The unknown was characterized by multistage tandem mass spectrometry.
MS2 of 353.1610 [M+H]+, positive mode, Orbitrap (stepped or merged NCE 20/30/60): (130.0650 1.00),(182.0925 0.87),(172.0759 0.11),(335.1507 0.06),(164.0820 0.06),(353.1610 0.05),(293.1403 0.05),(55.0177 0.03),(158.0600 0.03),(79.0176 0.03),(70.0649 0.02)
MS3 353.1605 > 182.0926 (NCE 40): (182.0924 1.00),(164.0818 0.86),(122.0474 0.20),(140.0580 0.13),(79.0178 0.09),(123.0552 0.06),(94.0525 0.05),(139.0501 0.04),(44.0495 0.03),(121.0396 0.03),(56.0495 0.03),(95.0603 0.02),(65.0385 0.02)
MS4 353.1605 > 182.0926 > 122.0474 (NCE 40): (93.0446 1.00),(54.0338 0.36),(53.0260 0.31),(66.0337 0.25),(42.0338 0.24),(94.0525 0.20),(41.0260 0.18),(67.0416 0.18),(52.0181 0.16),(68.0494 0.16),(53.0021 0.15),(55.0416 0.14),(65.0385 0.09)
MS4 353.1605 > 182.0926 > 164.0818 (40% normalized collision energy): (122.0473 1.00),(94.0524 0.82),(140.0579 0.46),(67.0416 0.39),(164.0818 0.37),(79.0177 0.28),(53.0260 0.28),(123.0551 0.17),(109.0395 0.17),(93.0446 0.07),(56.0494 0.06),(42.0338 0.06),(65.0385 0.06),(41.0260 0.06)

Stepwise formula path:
C19H21N4O3+ -(C11H9NO)-> C8H12N3O2+ -(C2H6NO)-> C6H6N2O+
C19H21N4O3+ -(C11H9NO)-> C8H12N3O2+ -(H2O)-> C8H10N3O+
- Chemical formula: C19H20N4O3
- Canonical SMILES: CC1Cn2nc(C(=O)O)cc2CN1C(=O)CCc1c[nH]c2ccccc12
